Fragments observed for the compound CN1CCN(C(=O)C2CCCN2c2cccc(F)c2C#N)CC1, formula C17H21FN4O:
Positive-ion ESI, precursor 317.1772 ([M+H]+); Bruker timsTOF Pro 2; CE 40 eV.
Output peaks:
strong (>30%): 189.083 [C11H10FN2+]
medium (5-30%): 172.056 [C11H7FN+] 147.036 [C8H4FN2+]
weak (<5%): 162.072 [C10H9FN+]
